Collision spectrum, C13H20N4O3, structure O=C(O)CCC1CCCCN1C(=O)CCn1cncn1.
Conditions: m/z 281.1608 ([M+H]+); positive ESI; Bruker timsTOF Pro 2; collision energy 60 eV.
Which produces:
**large (> 30 %)** 67.055 [C5H7+] 79.054 [C6H7+] 81.070 [C6H9+] 95.086 [C7H11+] 140.107 [C8H14NO+]
**medium (5–30 %)** 70.040 [C2H4N3+] 70.065 [C4H8N+] 71.049 [C4H7O+] 77.039 [C6H5+] 84.044 [C4H6NO+] 85.028 [C4H5O2+] 91.054 [C7H7+] 93.070 [C7H9+] 96.081 [C6H10N+] 110.097 [C7H12N+] 138.092 [C8H12NO+]
CCS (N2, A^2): 159.5
